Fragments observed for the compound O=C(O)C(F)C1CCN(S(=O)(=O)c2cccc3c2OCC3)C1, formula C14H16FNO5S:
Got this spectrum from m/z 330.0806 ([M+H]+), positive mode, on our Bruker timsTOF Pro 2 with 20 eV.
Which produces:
mz,intensity,formula
183.012,100,
330.081,97,C14H17FNO5S+
130.067,29,C6H9FNO+
146.062,18,C6H9FNO2+
119.050,12,C8H7O+
284.076,7,C13H15FNO3S+
135.045,5,
312.072,5,C14H15FNO4S+
91.055,3,C4H8FO+
